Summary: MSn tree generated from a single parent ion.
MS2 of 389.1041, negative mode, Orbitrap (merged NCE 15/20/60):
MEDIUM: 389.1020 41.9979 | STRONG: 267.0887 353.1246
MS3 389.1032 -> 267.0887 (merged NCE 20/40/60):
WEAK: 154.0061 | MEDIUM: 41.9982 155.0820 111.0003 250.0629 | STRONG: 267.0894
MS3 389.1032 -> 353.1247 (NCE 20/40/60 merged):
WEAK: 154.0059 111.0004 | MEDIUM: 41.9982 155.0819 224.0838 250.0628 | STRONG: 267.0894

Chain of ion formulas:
C17H23Cl2N2O4- -(C4H7ClO2)-> C13H16ClN2O2-
C17H23Cl2N2O4- -(ClH)-> C17H22ClN2O4-
- Which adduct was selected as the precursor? [M+Cl]-
- From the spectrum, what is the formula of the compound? C17H23ClN2O4
- Suggested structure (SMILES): COC(=O)CCNC(=O)C(CC(C)C)NC(=O)c1ccc(Cl)cc1
